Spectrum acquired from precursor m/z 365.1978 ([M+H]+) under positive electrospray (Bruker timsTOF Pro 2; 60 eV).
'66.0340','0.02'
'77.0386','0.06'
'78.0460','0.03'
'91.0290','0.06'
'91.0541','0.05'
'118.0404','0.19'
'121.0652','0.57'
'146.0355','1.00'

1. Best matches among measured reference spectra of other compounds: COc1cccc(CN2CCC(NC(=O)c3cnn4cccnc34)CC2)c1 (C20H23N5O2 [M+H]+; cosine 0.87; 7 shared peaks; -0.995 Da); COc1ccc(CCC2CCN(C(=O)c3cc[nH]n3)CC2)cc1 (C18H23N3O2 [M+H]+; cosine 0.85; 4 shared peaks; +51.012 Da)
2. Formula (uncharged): C21H24N4O2
3. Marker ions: 77.0386 = phenyl
4. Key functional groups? amide, methoxy, benzene ring, pyrazole, pyrimidine
5. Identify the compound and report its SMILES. COc1ccc(C2(CNC(=O)c3cnn4cccnc34)CCCCC2)cc1
